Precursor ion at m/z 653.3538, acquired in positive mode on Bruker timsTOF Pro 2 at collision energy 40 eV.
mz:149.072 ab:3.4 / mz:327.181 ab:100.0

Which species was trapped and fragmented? [2M+H]+. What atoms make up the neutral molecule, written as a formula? C18H22N4O2. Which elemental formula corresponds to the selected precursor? C36H45N8O4+. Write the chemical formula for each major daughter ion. 327.181 C18H23N4O2+; 149.072 C8H9N2O+. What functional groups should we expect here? amide, pyridine, pyrrolidine, pyrazole. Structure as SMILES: O=C(c1[nH]nc2c1CCCC2)N1CCC(OCc2ccncc2)C1.
